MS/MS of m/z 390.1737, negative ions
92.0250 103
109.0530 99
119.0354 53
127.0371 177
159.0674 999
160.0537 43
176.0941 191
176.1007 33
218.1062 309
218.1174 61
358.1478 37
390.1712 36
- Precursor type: [M-H]-
- Formulas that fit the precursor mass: C14H32ClFN3O4P (+1.7 ppm), C14H26FN7O3S (+2.0 ppm), C19H23F2N5O2 (-2.6 ppm), C10H25F3N9O2P (-2.9 ppm); 78 CHNOPSFCl formulas within 10 ppm
- Neutral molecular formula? C19H23F2N5O2
- Fragment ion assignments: 176.0941 C8H10N5-, 159.0674 C8H7N4-, 127.0371 C7H5F2-
- Write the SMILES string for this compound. COC1CN(c2ccnc(N)n2)CC1NC(=O)CCCc1cc(F)ccc1F
- Instrument: Bruker timsTOF Pro 2
- Energy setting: 40 eV
- CCS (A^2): 198.1
